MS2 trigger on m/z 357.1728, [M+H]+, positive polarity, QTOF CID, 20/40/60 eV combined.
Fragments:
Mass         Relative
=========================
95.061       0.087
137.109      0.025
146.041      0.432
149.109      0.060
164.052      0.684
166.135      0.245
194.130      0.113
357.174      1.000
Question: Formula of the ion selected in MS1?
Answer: C19H22FN4O2+
Question: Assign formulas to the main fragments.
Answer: 164.052 C9H7FNO+; 146.041 C9H5FN+
Question: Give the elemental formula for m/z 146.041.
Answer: C9H5FN+
Question: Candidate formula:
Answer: C19H21FN4O2
Question: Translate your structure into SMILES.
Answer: C1(C(=O)N2CCC(Cc3cnn(C)c3)C2)CC(=O)Nc2cc(F)ccc21
